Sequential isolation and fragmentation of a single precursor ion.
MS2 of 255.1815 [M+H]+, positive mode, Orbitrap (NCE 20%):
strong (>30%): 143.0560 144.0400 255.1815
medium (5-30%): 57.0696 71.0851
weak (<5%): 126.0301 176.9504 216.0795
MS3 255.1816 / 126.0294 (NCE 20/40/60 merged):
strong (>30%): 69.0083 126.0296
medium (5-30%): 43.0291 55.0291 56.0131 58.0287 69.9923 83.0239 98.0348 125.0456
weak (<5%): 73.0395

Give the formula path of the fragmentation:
C12H23N4O2+, minus C8H19N gives C4H4N3O2+
{"formula": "C12H22N4O2", "smiles": "CCCCC(CC)CNC(=O)c1nn(C)c(=O)[nH]1"}
